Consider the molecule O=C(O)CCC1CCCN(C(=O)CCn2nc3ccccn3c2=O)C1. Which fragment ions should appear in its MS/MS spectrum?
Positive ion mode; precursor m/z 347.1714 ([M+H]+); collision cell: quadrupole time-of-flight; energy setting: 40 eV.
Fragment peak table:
**High, 30-100%** 136.051 [C6H6N3O+]
**Mid, 5-30%** 140.107 [C8H14NO+] 148.051 [C7H6N3O+] 190.062 [C9H8N3O2+]
**Low, 0-5%** 96.081 [C6H10N+] 212.128 [C11H18NO3+] 158.118 [C8H16NO2+]
CCS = 179.3
